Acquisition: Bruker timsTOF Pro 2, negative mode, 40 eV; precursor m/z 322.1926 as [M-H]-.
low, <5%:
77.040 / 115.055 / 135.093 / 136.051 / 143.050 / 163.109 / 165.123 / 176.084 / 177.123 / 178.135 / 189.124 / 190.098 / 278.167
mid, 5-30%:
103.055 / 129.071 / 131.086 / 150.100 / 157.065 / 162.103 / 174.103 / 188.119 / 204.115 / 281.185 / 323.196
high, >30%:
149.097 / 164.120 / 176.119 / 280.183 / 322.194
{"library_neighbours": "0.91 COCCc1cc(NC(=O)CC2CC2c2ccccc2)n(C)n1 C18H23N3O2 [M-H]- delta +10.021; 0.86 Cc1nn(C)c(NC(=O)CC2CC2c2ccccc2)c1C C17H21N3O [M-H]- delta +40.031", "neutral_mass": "323.1998", "formula": "C20H25N3O", "precursor_ion": "C20H24N3O-", "fragments": "280.183 C18H22N3-, 188.119 C11H14N3-, 176.119 C10H14N3-, 174.103 C10H12N3-, 164.120 C9H14N3-, 162.103 C9H12N3-, 131.086 C10H11-, 103.055 C8H7-", "smiles": "Cn1nc(C2CCCC2)cc1NC(=O)CC1CC1c1ccccc1"}
